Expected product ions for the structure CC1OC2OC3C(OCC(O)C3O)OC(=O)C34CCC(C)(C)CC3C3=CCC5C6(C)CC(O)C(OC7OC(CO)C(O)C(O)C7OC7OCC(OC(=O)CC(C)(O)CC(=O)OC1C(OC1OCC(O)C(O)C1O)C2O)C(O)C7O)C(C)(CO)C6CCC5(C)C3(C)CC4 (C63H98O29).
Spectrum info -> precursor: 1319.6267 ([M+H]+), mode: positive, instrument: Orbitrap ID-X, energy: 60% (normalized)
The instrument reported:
69.0332: 999 C4H5O+
83.0488: 730
97.0281: 613 C5H5O2+
111.0437: 585
99.0437: 405 C5H7O2+
85.0280: 322 C4H5O2+
127.0387: 310 C6H7O3+
103.0385: 256 C4H7O3+
